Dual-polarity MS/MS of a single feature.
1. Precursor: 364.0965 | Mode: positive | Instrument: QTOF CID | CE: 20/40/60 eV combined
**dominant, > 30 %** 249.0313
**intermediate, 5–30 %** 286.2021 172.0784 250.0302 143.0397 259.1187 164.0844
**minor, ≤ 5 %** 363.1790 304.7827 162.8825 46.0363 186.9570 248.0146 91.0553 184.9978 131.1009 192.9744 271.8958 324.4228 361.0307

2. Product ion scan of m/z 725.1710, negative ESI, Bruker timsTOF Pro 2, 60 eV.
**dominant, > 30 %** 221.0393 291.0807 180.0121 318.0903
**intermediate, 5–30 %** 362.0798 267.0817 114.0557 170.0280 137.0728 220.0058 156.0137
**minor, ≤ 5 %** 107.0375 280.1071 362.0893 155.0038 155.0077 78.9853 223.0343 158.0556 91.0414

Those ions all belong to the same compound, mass 363.0892 from 364.0965 as [M+H]+, 363.0891 from 725.1710 as [2M-H]-.
FORMULA: C16H17N3O5S
FRAGMENTS: from the [M+H]+ precursor, 249.0313 C11H9N2O3S+
SMILES: CS(=O)(=O)c1ccccc1-n1cc(C(=O)N2CCCC2C(=O)O)cn1
